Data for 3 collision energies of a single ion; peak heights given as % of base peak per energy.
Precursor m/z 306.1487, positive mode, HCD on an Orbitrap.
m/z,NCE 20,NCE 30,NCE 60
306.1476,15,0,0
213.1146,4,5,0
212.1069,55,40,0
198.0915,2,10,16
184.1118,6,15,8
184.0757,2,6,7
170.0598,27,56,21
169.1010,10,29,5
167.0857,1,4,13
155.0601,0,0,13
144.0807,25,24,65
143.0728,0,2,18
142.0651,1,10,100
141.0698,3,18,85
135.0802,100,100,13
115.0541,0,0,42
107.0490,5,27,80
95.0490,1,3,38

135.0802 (C9H11O+) is most intense at low collision energy but is overtaken by 142.0651 (C10H8N+) at high collision energy.
Which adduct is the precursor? [M+H]+
Which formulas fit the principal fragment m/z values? 212.1069 C14H14NO+, 198.0915 C13H12NO+, 184.1118 C13H14N+, 170.0598 C11H8NO+, 144.0807 C10H10N+, 143.0728 C10H9N+, 142.0651 C10H8N+, 135.0802 C9H11O+
Determine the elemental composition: C20H19NO2
Connectivity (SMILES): CCC(Oc1ccccc1)C(=O)Nc1cccc2ccccc12
